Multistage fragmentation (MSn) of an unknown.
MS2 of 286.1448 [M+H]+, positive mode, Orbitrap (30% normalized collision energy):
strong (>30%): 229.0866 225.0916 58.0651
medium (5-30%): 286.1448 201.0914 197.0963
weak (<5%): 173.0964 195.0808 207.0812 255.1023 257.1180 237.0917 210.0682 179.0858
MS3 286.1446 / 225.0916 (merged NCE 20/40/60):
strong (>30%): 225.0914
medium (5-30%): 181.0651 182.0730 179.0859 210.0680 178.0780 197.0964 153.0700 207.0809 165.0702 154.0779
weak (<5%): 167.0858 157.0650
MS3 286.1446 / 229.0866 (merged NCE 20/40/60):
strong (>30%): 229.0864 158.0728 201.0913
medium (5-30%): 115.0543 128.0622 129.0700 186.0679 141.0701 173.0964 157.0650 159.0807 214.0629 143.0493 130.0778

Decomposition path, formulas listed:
C17H20NO3+, minus C2H7NO gives C15H13O2+
C17H20NO3+, minus C3H7N gives C14H13O3+
1. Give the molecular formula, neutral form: C17H19NO3
2. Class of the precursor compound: Alkaloids and derivatives > Amaryllidaceae alkaloids > Galanthamine-type amaryllidaceae alkaloids
3. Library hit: Galanthaminone
4. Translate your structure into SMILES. COc1ccc2c3c1OC1CC(=O)C=CC31CCN(C)C2
5. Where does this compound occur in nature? Ungernia victoris, Leucojum aestivum, among others
